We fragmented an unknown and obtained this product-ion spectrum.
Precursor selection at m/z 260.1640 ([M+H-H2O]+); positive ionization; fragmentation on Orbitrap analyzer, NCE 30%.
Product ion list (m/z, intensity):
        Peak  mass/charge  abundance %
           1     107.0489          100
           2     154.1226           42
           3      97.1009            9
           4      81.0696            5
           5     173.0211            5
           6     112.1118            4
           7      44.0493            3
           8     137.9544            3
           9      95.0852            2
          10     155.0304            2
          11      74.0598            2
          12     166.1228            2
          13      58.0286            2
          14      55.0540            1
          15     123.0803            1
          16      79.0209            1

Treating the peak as [M+H-H2O]+ leaves a neutral of 260.1640 + 17.0033 = 277.1673 Da.
Only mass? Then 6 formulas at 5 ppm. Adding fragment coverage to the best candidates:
C11H24ClN5O +1.3 ppm, 68%
C16H23NO3 -1.8 ppm, 94%
C10H24N5O2P +1.9 ppm, 94%
C9H20FN7O2 +3.7 ppm, 94%
Tied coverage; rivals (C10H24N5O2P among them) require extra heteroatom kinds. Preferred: C16H23NO3, -1.8 ppm, RDBE 6.
Major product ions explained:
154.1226 C9H16NO+, loss of C7H6O
112.1118 C7H14N+, loss of C9H8O2
107.0489 C7H7O+, loss of C9H15NO; hydroxybenzyl
97.1009 C7H13+, loss of C9H9NO2
81.0696 C6H9+, loss of C10H13NO2
Putative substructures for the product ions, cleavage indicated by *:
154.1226 *N(C)C(=O)CC1(*)CCCCC1
107.0489 *Cc1ccc(O)cc1
97.1009 *CC1(*)CCCCC1
81.0696 *C1(*)CCCCC1
It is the C16H23NO3 compound drawn as CN(Cc1ccc(O)cc1)C(=O)CC1(O)CCCCC1.
